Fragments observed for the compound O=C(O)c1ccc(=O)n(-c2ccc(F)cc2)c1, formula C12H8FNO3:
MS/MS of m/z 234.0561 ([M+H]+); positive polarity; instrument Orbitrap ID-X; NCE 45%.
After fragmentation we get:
major, >30%	234.0558 [C12H9FNO3+] 140.0338 [C6H6NO3+] 188.0502 [C11H7FNO+]
moderate, 5-30%	206.0609 [C11H9FNO2+] 160.0555 [C10H7FN+] 122.0397 95.0123 78.0333 [C5H4N+]
